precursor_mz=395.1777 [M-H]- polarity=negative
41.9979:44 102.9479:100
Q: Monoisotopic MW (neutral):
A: 396.1849
Q: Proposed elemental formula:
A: C23H25FN2O3
Q: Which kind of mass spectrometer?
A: Orbitrap ID-X
Q: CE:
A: 60% (normalized)
